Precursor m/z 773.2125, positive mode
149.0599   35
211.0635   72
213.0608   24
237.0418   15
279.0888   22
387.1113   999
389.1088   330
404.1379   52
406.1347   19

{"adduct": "[2M+H]+", "formula": "C20H19ClN2O4", "fragments": "387.1113 C20H20ClN2O4+; 211.0635 C10H12ClN2O+; 149.0599 C9H9O2+", "smiles": "CC1Oc2ccccc2OC1C(=O)Nc1ccc(N2CCCC2=O)c(Cl)c1", "name": "N-[3-chloro-4-(2-oxopyrrolidin-1-yl)phenyl]-3-methyl-2,3-dihydro-1,4-benzodioxine-2-carboxamide", "instrument": "Bruker timsTOF Pro 2", "collision_energy": "20/40/60 eV combined", "ccs": "270.2"}
